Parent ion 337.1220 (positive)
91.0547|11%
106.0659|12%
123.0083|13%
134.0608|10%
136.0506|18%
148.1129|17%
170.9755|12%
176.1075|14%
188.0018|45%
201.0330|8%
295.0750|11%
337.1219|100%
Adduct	[M+H]+
Formula	C16H20N2O4S
Groups	amide, sulfonamide, benzene ring, furan
Smiles	CN(C(=O)c1cc(S(N)(=O)=O)c(C)o1)c1cccc(C(C)C)c1
Instrument	Bruker timsTOF Pro 2
Collision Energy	stepped 20/40/60 eV
Ccs	178.3
